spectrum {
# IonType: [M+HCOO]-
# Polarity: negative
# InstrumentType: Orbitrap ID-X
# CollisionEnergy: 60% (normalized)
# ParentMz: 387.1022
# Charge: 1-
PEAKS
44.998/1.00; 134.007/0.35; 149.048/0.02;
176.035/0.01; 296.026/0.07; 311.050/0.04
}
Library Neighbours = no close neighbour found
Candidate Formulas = C18H18N2O3S (+0.5 ppm), C10H14N8O6 (+1.1 ppm), C16H23O4PS (-4.3 ppm); 44 CHNOPSFCl formulas within 5 ppm
Formula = C18H18N2O3S
Rdbe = 11
Smiles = COc1ccc(C(C)NC(=O)c2ccc3ncsc3c2)cc1OC
Name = N-[1-(3,4-dimethoxyphenyl)ethyl]-1,3-benzothiazole-6-carboxamide
